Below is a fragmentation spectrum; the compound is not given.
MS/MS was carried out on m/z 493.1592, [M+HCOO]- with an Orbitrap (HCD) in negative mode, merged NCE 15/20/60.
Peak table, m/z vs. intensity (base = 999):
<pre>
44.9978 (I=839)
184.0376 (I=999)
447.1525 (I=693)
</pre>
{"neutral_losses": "CH2O2 (formic acid from the adduct) to 447.1525", "formula": "C23H23F3N2O4", "name": "TG6-10-1", "smiles": "COc1cc(C=CC(=O)NCCn2c(C(F)(F)F)cc3ccccc32)cc(OC)c1OC"}
